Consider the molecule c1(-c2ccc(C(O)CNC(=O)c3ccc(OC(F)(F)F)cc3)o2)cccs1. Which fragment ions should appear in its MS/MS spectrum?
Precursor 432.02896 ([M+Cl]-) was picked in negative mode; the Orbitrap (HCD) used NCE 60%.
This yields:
          mz    Abundance          ion
    84.00843           44     C3H2NO2-
    84.99000          100        CF3O-
   246.03715           53  C13H6F2NO2-
